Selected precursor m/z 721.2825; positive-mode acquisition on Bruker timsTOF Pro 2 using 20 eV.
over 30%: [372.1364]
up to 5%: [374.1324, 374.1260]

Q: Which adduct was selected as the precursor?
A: [2M+Na]+
Q: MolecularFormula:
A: C17H23N3O3S
